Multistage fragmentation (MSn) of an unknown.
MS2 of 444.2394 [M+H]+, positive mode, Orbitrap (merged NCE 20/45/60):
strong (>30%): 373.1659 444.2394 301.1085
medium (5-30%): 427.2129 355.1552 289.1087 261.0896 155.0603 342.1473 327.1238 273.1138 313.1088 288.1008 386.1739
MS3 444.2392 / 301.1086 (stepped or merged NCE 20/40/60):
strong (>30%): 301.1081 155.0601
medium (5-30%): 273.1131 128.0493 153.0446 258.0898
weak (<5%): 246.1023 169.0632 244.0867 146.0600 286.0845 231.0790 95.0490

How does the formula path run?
C26H30N5O2+, minus C8H17NO gives C18H13N4O+
Neutral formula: C26H29N5O2
To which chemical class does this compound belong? Organoheterocyclic compounds > Quinolines and derivatives > Aminoquinolines and derivatives
SMILES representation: CC1(COc2ccc3c(c2)ncn3-c2ccc3cccc(N4CCC(N)CC4)c3n2)COC1
What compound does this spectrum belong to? Crenolanib
